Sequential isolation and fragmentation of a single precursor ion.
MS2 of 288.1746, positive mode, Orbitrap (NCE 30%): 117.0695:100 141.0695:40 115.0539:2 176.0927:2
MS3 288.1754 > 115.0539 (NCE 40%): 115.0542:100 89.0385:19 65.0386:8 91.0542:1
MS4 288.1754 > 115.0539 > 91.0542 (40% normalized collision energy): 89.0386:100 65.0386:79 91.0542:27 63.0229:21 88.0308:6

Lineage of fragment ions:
C21H22N+ -(C12H15N)-> C9H7+ -(C2)-> C7H7+
Fragmented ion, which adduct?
[M+H]+
What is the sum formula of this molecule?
C21H21N
Assigned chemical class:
Naphthalenes
Putative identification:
Naftifine
Give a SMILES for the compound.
CN(CC=Cc1ccccc1)Cc1cccc2ccccc12
